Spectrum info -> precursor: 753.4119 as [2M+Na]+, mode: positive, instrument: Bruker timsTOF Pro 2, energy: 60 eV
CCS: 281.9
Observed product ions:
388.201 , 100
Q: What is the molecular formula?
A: C22H27N3O2
Q: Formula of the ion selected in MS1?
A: C44H54N6NaO4+
